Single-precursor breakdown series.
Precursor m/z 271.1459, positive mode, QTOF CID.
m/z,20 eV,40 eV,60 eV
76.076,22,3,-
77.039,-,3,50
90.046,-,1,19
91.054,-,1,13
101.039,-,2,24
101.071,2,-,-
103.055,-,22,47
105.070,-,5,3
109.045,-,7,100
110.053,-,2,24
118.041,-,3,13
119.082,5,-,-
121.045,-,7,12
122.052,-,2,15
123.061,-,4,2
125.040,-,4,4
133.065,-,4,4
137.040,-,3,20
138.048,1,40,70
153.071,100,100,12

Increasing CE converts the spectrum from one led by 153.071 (C9H10FO+) to one led by 109.045 (C7H6F+).
{"adduct": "[M+H]+", "formula": "C13H19FN2O3", "smiles": "COc1ccc(C(C)NC(=O)NCC(C)O)cc1F"}
